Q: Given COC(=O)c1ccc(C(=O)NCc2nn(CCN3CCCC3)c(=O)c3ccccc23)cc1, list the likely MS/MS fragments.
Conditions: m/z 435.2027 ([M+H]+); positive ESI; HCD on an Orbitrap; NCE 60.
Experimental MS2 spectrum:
98.096/5
132.044/28
158.060/25
163.039/100
185.071/15
201.090/72
206.081/6
364.131/7
